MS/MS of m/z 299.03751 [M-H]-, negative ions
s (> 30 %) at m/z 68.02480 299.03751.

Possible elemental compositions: C11H13ClN4O2S (0.0 ppm), C8H16N2O6S2 (-0.6 ppm), C9H7ClF2N8 (-0.8 ppm), C19H9ClN2 (-2.1 ppm), C16H12O4S (-2.8 ppm); 32 CHNOPSFCl formulas within 5 ppm. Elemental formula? C11H13ClN4O2S. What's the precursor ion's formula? C11H12ClN4O2S-. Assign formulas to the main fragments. 68.02480 C2H2N3-. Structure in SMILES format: CC(CNS(=O)(=O)c1ccc(Cl)cc1)n1cncn1. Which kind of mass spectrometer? Orbitrap ID-X. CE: NCE 20.
